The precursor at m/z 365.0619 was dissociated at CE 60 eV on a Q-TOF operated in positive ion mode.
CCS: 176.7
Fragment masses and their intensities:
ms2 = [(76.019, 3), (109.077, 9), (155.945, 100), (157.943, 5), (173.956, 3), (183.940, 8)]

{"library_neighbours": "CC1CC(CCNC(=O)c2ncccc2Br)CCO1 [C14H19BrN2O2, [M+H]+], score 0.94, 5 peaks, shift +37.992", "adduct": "[M+H]+", "formula": "C15H17BrN4O2", "precursor_ion": "C15H18BrN4O2+", "smiles": "c1nc(C(=O)NC2(c3noc(CC)n3)CCCC2)ccc1Br"}
